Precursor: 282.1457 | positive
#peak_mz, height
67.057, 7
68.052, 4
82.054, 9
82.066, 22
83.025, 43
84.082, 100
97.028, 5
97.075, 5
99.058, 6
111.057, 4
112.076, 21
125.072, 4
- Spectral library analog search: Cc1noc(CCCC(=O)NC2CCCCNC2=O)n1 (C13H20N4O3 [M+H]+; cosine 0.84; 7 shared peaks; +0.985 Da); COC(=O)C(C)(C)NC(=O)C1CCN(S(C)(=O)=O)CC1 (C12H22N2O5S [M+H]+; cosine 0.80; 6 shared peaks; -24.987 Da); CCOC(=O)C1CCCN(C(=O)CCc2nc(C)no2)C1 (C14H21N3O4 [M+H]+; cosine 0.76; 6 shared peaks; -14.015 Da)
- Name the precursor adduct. [M+H]+
- Formula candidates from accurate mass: C16H18F3N (-2.5 ppm), C11H24NO5P (-2.8 ppm), C13H19N3O4 (+3.1 ppm), C11H21F2N3OS (+3.9 ppm), C11H24FN3S2 (-4.1 ppm); 18 CHNOPSFCl formulas within 10 ppm
- Anyone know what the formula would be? C13H19N3O4
- Please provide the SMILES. Cc1noc(CCCC(=O)N2CCC(C)(C(=O)O)C2)n1
- Which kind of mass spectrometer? Bruker timsTOF Pro 2
- Which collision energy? 60 eV
- CCS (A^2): 164.1
